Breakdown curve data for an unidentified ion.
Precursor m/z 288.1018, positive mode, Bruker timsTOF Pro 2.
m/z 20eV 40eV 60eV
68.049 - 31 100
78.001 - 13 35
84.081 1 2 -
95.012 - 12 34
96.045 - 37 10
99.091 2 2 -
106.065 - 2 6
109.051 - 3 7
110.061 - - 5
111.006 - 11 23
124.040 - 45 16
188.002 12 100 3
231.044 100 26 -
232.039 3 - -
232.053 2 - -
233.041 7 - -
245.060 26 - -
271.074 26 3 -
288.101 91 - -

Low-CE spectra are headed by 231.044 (C8H11N2O4S+); high-CE spectra are headed by 68.049 (C4H6N+).
1. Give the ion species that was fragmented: [M+H]+
2. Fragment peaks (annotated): 271.074 C11H15N2O4S+; 245.060 C9H13N2O4S+; 231.044 C8H11N2O4S+; 188.002 C6H6NO4S+; 124.040 C6H6NO2+; 96.045 C5H6NO+; 95.012 C5H3O2+; 78.001 CH4NOS+
3. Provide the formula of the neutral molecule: C11H17N3O4S
4. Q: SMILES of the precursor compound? CNS(=O)(=O)c1ccc(C(=O)N2CCNC(C)C2)o1
